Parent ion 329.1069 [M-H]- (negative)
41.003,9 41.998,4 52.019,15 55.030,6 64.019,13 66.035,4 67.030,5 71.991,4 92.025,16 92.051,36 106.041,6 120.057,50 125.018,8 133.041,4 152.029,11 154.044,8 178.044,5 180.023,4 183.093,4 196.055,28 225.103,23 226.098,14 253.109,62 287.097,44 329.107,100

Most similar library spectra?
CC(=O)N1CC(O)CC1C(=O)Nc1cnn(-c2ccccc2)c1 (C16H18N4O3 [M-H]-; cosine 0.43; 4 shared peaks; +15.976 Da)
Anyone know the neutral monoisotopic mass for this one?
330.1150
Give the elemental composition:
C16H18N4O2S
Which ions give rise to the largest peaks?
287.097 C14H15N4OS-; 253.109 C14H13N4O-; 225.103 C14H13N2O-; 196.055 C8H10N3OS-; 120.057 C6H6N3-
Characteristic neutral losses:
C2H2O (ketene) to 287.097
Detected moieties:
amide, thioether, benzene ring, pyrazole
Elucidated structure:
CC(=O)Nc1c2c(nn1CC(=O)NCc1ccccc1)CSC2
Instrument:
Orbitrap ID-X, MSn scans merged into one pseudo-MS2
Collision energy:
stepped or merged NCE 20/30/40/60
